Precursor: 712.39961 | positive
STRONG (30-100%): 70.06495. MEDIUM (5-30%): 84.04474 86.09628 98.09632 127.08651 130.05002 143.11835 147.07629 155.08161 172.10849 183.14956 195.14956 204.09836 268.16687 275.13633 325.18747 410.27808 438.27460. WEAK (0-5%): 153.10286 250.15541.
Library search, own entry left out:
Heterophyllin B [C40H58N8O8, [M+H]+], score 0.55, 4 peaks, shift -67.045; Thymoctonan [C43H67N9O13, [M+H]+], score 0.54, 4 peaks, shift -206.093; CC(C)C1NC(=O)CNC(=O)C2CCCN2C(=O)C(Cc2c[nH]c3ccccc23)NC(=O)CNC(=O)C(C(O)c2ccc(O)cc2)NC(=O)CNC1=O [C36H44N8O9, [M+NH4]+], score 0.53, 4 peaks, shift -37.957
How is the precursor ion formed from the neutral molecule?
[M+H]+
Calc. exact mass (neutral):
711.3915
Give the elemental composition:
C31H53N9O10
Which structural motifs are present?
carboxylic acid, amide, primary amine, pyrrolidine
Molecule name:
Gplgiagq
Which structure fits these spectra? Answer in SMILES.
CCC(C)C(NC(=O)CNC(=O)C(CC(C)C)NC(=O)C1CCCN1C(=O)CN)C(=O)NC(C)C(=O)NCC(=O)NC(CCC(N)=O)C(=O)O
Which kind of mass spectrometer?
Orbitrap ID-X
CE:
stepped or merged NCE 20/30/60
